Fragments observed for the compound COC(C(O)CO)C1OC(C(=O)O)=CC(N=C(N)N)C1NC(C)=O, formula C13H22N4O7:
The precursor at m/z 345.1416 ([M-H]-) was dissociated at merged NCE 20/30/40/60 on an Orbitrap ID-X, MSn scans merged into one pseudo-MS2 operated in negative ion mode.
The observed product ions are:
strong (>30%): 94.0295 94.0408 [C4H4N3-] 108.0452 [C6H6NO-] 110.0608 [C6H8NO-] 120.0451 [C7H6NO-] 126.0555 [C6H8NO2-] 136.0511 [C6H6N3O-] 138.0556 [C7H8NO2-] 149.0828 [C7H9N4-] 150.0555 [C8H8NO2-] 180.0659 [C9H10NO3-] 191.0932 [C9H11N4O-] 235.0830 345.1413 [C13H21N4O7-]
medium (5-30%): 58.0294 [C2H4NO-] 123.0435 [C5H5N3O-]
